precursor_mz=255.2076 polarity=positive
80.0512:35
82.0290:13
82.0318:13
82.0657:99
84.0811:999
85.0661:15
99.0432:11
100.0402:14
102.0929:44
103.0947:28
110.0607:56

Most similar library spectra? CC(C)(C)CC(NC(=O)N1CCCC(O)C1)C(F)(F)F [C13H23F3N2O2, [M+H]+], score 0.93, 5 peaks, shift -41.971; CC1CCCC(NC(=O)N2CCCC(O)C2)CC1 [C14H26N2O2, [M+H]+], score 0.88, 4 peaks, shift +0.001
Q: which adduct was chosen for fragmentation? [M+H]+
Monoisotopic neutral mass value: 254.1994
Possible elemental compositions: C14H26N2O2 (+3.5 ppm), C7H23FN8O (+9.6 ppm)
Formula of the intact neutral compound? C14H26N2O2
Any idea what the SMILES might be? CC(C)(C)C1CC(NC(=O)N2CCC(O)CC2)C1
Which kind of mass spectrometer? Bruker timsTOF Pro 2
Collision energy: 60 eV
